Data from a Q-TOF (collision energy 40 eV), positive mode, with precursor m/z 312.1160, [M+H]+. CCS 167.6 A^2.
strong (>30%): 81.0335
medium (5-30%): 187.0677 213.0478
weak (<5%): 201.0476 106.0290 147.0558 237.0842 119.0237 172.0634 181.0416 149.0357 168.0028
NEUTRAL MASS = 311.1081
PRECURSOR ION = C14H16F2N3O3+
FRAGMENTS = 213.0478 C9H7F2N2O2+; 201.0476 C8H7F2N2O2+; 81.0335 C5H5O+
FORMULA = C14H15F2N3O3
RDBE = 8
GROUPS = urea; pyridine; furan
SMILES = CN(Cc1ccco1)C(=O)Nc1cccc(OCC(F)F)n1
NAME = 1-[6-(2,2-difluoroethoxy)pyridin-2-yl]-3-[(furan-2-yl)methyl]-3-methylurea
